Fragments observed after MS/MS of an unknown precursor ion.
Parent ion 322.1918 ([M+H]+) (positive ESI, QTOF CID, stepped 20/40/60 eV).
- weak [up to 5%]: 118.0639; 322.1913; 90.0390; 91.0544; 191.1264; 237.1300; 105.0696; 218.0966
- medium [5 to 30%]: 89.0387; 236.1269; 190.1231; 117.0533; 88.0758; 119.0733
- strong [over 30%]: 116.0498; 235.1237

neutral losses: C4H9NO (morpholine) to 235.1237
formula: C20H23N3O
smiles: c1ccc(CNCC(c2ccccc2)N2CCOCC2)cc1C#N
